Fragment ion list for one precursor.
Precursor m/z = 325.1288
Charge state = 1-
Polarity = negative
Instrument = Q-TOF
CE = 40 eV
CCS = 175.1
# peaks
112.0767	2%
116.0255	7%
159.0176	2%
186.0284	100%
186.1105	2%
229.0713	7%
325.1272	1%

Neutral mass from [M-H]-: 325.1288 + 1.0073 = 326.1361 Da.
Even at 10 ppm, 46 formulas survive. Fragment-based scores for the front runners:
C15H17F3N4O +1.9 ppm, 100%
C11H19N8O2P -2.4 ppm, 100%
C13H14N10O +2.7 ppm, 100%
C12H19ClN8O -2.9 ppm, 100%
C13H22F3N2O2P -3.1 ppm, 100%
Spectrum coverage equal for C15H17F3N4O and C13H14N10O. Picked C15H17F3N4O, +1.9 ppm, RDBE 8.
Proposed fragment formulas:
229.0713 C9H8F3N4-, loss of C6H8O
186.0284 C7H3F3N3-, loss of C8H13NO
116.0255 C6H2N3-, loss of C9H14F3NO
Fragment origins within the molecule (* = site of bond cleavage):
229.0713 *NCCNc1nc(C(F)(F)F)ccc1C#N
186.0284 *Nc1nc(C(F)(F)F)ccc1C#N
116.0255 *Nc1nc(*)ccc1C#N
Hence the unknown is N#Cc1ccc(C(F)(F)F)nc1NCCNC(=O)C1CCCC1, corresponding to C15H17F3N4O.
